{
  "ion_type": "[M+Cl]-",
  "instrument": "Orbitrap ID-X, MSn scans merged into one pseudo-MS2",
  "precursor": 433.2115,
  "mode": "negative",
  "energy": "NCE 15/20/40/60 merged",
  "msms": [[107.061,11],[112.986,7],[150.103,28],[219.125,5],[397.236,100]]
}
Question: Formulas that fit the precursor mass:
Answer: C18H34ClF3N4 (-0.8 ppm), C21H30N6O2 (-2.3 ppm), C15H35ClN6O4 (+3.2 ppm), C14H35N6O5P (+3.6 ppm); 30 CHNOPSFCl formulas within 5 ppm
Question: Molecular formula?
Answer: C21H30N6O2
Question: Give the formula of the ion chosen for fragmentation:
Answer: C21H30ClN6O2-
Question: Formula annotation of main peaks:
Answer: 397.236 C21H29N6O2-; 219.125 C11H15N4O-; 150.103 C8H12N3-; 107.061 C6H7N2-
Question: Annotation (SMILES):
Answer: c1(C)cc(N2CCN(C(=O)c3n[nH]c4c3CC(C)OC4C)CC2)nc(C(C)C)n1
